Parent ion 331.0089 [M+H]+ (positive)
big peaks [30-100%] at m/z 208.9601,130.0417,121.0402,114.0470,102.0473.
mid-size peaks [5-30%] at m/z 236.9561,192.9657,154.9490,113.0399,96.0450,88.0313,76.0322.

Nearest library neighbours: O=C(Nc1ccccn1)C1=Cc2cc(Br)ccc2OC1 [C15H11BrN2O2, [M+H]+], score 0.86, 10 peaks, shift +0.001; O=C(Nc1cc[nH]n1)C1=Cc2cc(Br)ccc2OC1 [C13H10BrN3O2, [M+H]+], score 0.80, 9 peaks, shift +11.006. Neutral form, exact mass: 330.0004. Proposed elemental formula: C15H11BrN2O2. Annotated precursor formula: C15H12BrN2O2+. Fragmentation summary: 208.9601 C9H6BrO+; 130.0417 C9H6O+; 121.0402 C6H5N2O+; 114.0470 C9H6+; 102.0473 C8H6+. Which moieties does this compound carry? amide; benzene ring; pyridine; aryl bromide. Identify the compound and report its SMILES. O=C(Nc1ccncc1)C1=Cc2cc(Br)ccc2OC1. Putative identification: 6-bromo-N-(pyridin-4-yl)-2H-chromene-3-carboxamide. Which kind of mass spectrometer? Bruker timsTOF Pro 2. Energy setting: 60 eV. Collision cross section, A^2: 176.4.
